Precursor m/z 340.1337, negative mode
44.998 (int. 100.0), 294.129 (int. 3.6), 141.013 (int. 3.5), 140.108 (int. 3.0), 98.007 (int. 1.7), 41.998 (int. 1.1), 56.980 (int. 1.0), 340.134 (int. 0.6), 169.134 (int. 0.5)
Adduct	[M+HCOO]-
Candidate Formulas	C14H21N3O2S (+0.2 ppm), C14H18F5N (-1.5 ppm), C11H22FN3O3S (-3.7 ppm); 10 CHNOPSFCl formulas within 5 ppm
Formula	C14H21N3O2S
Neutral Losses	CH2O2 (formic acid from the adduct) to 294.129
Smiles	C(C)CNC(=O)C1CCCN(C(=O)c2csnc2C)C1
Name	1-(3-methyl-1,2-thiazole-4-carbonyl)-N-propylpiperidine-3-carboxamide
Instrument	Orbitrap ID-X, MSn scans merged into one pseudo-MS2
Collision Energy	NCE 15/20/40/60 merged
